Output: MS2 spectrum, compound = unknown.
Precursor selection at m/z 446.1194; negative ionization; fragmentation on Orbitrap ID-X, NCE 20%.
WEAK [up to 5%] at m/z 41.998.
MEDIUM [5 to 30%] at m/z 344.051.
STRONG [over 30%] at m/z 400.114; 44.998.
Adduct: [M+HCOO]-
Neutral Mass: 401.1209
Neutral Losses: CH2O2 (formic acid from the adduct) to 400.114
Diagnostic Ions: 41.998 = cyanate
Formula: C20H20FN3O3S
Smiles: CC1(C)CC(NC(=O)CCc2nc(-c3cccs3)no2)c2ccc(F)cc2O1
